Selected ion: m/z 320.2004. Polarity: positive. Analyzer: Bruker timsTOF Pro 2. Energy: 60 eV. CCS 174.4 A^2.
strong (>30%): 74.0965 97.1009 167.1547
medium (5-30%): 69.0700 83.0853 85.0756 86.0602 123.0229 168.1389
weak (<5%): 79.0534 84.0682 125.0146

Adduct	[M+H]+
Neutral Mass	319.1930
Precursor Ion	C14H30N3O3S+
Fragments	167.1547 C10H19N2+; 97.1009 C7H13+; 85.0756 C4H9N2+; 83.0853 C6H11+; 74.0965 C4H12N+
Formula	C14H29N3O3S
Rdbe	2
Groups	amide, sulfonamide
Smiles	CCN(CC)S(=O)(=O)NCCNC(=O)CC1CCCCC1
